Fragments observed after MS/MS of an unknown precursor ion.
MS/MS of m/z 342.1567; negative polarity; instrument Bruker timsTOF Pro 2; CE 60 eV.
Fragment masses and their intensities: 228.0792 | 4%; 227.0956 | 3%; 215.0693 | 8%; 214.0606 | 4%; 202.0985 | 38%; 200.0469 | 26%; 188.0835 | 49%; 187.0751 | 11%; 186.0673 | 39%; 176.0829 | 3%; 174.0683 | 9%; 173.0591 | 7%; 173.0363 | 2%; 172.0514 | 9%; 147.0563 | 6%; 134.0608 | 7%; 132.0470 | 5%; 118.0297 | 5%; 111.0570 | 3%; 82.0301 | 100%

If [M-H]- is correct, the neutral compound is 342.1567 + 1.0073 = 343.1640 Da.
My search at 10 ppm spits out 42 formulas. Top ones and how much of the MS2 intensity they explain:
C12H22ClN9O +1.1 ppm, 83%
C17H21N5O3 -1.3 ppm, 100%
C11H22N9O2P +1.7 ppm, 90%
C15H20F3N5O +5.8 ppm, 98%
C15H18FN9 -8.6 ppm, 87%
Parsimony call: C17H21N5O3 (-1.3 ppm, RDBE 10) beats C15H20F3N5O, which covers the fragments equally but needs more heteroatom kinds.
Fragments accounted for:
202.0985 C11H12N3O-, loss of C6H8N2O2
188.0835 C10H10N3O-, loss of C7H10N2O2
186.0673 C10H8N3O-, loss of C7H12N2O2
174.0683 C9H8N3O-, loss of C8H12N2O2
172.0514 C9H6N3O-, loss of C8H14N2O2
147.0563 C8H7N2O-, loss of C9H13N3O2
82.0301 C4H4NO-, loss of C13H16N4O2
Observed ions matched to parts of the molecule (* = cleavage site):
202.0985 *CCc1c(C)c2c(C)nn(C)c2[nH]c1=O
188.0835 *Cc1c(C)c2c(C)nn(C)c2[nH]c1=O
174.0683 *c1c(C)c2c(C)nn(C)c2[nH]c1=O
82.0301 *c1cc(C)on1
Final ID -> Cc1cc(CNC(=O)CCc2c(C)c3c(C)nn(C)c3[nH]c2=O)no1 | C17H21N5O3
